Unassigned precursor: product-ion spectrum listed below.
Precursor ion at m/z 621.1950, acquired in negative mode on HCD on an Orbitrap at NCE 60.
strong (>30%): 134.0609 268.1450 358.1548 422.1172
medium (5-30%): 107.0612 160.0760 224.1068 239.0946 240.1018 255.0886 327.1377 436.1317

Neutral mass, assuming [M+Cl]-: 621.1950 - 34.9694 = 586.2256 Da.
321 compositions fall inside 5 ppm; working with C32H34N4O5S (+1.0 ppm; RDBE 18).
Working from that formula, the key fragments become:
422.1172 C22H20N3O4S-, loss of C10H14ClNO
268.1450 C16H18N3O-, loss of C16H16ClNO4S
160.0760 C10H10NO-, loss of C22H24ClN3O4S
134.0609 C8H8NO-, loss of C24H26ClN3O4S
107.0612 C6H7N2-, loss of C26H27ClN2O5S
Substructures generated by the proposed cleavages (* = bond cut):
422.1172 *Nc1cccc(NS(=O)(=O)c2cc(-c3cccc(C(=O)N(C)C)c3)ccc2OC)c1
268.1450 *Nc1cccc(NCCNC(=O)c2cccc(C)c2)c1
160.0760 *CCNC(=O)c1cccc(C)c1
134.0609 *NC(=O)c1cccc(C)c1
These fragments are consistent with Orexin 2 Receptor Agonist, C32H34N4O5S (CN(C)C(=O)c1cccc(-c2ccc(OC)c(S(=O)(=O)Nc3cccc(NCCNC(=O)c4cccc(C)c4)c3)c2)c1).
